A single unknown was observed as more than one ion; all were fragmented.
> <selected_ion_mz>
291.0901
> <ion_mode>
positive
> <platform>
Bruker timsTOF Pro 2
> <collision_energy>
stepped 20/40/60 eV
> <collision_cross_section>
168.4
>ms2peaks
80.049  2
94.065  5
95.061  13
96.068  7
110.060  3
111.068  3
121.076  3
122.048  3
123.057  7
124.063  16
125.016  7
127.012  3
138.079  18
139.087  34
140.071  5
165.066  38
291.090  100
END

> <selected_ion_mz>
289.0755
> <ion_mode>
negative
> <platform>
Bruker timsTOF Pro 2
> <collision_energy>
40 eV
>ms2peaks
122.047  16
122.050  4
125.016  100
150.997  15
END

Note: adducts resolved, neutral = 290.0828 from 291.0901 as [M+H]+; 290.0828 from 289.0755 as [M-H]-.
{"formula": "C15H15ClN2O2", "fragments": "from the [M+H]+ precursor, 165.066 C8H9N2O2+; 139.087 C7H11N2O+; 138.079 C7H10N2O+; 124.063 C6H8N2O+; 95.061 C5H7N2+", "name": "2-(3-chlorophenyl)-N-(1,4-dimethyl-6-oxo-1,6-dihydropyridin-3-yl)acetamide", "smiles": "Cc1cc(=O)n(C)cc1NC(=O)Cc1cccc(Cl)c1"}
